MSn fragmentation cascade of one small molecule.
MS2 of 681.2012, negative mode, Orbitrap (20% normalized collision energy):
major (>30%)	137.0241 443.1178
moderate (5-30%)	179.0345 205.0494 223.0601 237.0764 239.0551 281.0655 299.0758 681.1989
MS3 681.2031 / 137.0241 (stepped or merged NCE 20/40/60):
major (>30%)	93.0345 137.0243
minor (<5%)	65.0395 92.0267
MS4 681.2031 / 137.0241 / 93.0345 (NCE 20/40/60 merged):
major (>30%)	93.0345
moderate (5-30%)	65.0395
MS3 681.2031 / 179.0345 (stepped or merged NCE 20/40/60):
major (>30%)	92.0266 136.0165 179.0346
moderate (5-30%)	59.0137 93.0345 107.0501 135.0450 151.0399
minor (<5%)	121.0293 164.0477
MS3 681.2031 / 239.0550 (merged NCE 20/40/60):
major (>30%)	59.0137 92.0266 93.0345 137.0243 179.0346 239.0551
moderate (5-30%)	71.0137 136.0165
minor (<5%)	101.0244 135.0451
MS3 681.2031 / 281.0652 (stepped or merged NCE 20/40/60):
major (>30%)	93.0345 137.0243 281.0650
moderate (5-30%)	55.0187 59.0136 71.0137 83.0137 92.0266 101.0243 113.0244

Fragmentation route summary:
C31H37O17-, minus C24H32O14 gives C7H5O3-, minus CO2 gives C6H5O-
C31H37O17-, minus C22H30O13 gives C9H7O4-
C31H37O17-, minus C20H26O11 gives C11H11O6-
C31H37O17-, minus C18H24O10 gives C13H13O7-
{"adduct": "[M-H]-", "formula": "C31H38O17", "smiles": "COc1cc(C=CC(=O)OC2C(O)C(CO)OC2(CO)OC2OC(COC(=O)c3ccc(O)cc3)C(O)C(O)C2O)cc(OC)c1OC", "name": "Tenuifoliside A", "main_genus": "Polygala"}
